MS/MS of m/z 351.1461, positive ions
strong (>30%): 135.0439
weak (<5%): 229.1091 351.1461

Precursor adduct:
[M+H]+
Deduce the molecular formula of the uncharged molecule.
C19H18N4O3
What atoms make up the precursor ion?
C19H19N4O3+
Enter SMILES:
c1(N)nc(NCc2ccc3c(c2)OCO3)cc(-c2cccc(OC)c2)n1
Instrument:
Orbitrap ID-X
Which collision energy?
45% (normalized)
